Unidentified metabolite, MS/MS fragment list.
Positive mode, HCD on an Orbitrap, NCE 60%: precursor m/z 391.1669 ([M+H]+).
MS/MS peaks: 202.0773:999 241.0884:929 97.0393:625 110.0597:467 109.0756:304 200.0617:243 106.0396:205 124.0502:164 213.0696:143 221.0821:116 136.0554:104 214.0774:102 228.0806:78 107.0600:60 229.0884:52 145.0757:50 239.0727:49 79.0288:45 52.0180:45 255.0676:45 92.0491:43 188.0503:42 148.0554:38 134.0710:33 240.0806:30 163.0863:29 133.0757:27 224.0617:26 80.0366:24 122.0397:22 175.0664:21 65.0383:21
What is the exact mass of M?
390.1604
Formula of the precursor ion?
C21H20FN6O+
Which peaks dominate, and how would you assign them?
241.0884 C13H10FN4+, 109.0756 C6H9N2+, 97.0393 C4H5N2O+
Formula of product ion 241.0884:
C13H10FN4+
Seeing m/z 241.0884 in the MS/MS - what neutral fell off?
C8H10N2O
Top-ranked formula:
C21H19FN6O
Anyone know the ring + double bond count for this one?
15
Please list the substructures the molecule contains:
amide, aniline nitrogen, benzene ring, pyridine, imidazole, aryl fluoride
Name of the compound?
3-{[2-(4-FLUOROPHENYL)IMIDAZO[1,2-A]PYRAZIN-3-YL]AMINO}-N-[(PYRIDIN-2-YL)METHYL]PROPANAMIDE
Structure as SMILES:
O=C(CCNc1c(-c2ccc(F)cc2)nc2cnccn12)NCc1ccccn1
